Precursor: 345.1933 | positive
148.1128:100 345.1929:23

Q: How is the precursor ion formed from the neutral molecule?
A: [M+H]+
Q: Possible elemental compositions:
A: C18H24N4O3 (+3.4 ppm), C14H30ClFN2O4 (-5.2 ppm), C17H28O7 (+7.3 ppm); 42 CHNOPSFCl formulas within 10 ppm
Q: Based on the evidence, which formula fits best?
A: C18H24N4O3
Q: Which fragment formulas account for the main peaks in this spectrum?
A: 148.1128 C10H14N+
Q: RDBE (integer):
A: 9
Q: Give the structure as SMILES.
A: C1CN(C(=O)C(Cc2ccccc2)N(C)C)CC(c2nnc(C)o2)O1
Q: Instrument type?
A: Bruker timsTOF Pro 2
Q: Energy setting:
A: 20 eV
Q: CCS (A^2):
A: 177.5
